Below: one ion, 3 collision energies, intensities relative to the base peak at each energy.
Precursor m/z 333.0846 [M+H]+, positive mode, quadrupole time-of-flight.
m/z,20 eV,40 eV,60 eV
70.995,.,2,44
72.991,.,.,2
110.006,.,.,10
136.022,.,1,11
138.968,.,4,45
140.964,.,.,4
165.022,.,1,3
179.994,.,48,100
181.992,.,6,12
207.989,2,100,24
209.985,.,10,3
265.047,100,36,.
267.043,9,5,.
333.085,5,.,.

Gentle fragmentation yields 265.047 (C12H13N2OS2+) as the main ion, while stronger fragmentation makes 179.994 (C8H6NS2+) the main ion.
1. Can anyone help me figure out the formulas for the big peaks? 265.047 C12H13N2OS2+, 207.989 C9H6NOS2+, 179.994 C8H6NS2+, 110.006 C5H4NS+
2. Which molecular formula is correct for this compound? C15H16N4OS2
3. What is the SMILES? c1(-c2ccsc2)nc(C)c(C(=O)NC(C)Cn2ccnc2)s1
